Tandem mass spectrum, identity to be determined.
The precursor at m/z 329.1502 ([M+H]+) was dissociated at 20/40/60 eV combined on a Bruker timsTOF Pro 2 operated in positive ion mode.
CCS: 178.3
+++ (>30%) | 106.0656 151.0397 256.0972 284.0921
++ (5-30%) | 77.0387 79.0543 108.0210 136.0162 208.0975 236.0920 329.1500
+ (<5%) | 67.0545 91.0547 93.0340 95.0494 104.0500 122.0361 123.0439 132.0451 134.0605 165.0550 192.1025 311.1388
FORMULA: C18H20N2O4
SMILES: COc1cccc(C(=O)N(C)C)c1OCC(=O)Nc1ccccc1
